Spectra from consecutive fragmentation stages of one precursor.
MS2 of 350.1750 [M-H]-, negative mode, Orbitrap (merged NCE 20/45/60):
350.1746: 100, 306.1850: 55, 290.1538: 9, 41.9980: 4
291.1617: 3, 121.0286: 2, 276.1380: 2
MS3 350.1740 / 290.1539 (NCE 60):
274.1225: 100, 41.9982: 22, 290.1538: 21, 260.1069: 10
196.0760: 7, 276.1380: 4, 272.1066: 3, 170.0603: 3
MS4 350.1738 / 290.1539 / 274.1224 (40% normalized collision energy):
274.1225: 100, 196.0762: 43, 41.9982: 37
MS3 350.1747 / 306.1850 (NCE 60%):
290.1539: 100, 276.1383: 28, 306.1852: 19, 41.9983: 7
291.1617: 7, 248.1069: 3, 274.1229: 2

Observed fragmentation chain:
C22H24NO3-, minus C2H4O2 gives C20H20NO-, minus CH4 gives C19H16NO-
C22H24NO3-, minus CO2 gives C21H24NO-
1. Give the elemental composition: C22H25NO3
2. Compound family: Benzenoids > Tetralins
3. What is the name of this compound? Tamibarotene
4. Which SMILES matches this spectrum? C(=O)(Nc1ccc2c(c1)C(C)(C)CCC2(C)C)c1ccc(C(=O)O)cc1
